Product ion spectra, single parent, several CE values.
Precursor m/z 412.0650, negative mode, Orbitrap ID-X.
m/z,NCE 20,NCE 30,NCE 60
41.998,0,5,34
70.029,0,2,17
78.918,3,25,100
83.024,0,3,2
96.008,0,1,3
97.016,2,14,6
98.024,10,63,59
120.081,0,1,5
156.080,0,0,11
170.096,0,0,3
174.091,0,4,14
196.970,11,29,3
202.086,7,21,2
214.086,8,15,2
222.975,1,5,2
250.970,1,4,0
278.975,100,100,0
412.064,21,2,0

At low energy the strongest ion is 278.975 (C11H8BrN2O2-), but at high energy 78.918 (Br-) outgrows it.
1. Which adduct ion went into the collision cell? [M-H]-
2. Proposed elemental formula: C20H20BrN3O2
3. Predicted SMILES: C1(=O)CC(C(=O)NN=Cc2ccc(Br)cc2)CN1c1ccc(C)cc1C
